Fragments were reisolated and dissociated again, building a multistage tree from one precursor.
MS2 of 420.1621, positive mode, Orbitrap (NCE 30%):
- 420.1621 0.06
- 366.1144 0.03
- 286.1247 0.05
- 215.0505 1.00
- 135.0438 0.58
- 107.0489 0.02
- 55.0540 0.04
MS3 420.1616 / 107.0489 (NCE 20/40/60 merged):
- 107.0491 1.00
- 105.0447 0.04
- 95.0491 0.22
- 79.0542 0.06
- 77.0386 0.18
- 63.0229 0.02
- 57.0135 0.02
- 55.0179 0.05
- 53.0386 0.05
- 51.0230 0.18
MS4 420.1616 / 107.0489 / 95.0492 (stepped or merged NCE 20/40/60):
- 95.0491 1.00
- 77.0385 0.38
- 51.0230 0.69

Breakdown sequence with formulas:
C25H23FNO4+, minus C18H16FNO3 gives C7H7O+, minus C gives C6H7O+
adduct	[M+H]+
formula	C25H22FNO4
smiles	O(c1ccc(C(=O)N(Cc2ccc(C(=O)O)cc2)CC2CC2)cc1)c1ccccc1F
